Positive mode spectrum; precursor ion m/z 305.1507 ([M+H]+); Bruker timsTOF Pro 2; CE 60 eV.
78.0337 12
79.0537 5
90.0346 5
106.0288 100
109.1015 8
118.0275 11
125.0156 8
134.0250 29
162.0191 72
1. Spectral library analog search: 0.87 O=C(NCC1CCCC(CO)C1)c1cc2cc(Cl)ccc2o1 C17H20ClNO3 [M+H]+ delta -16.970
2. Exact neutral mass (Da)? 304.1423
3. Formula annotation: C16H20N2O4
4. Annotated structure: O=C(NCC1(O)CCC(C)CC1)c1cccc2oc(=O)[nH]c12
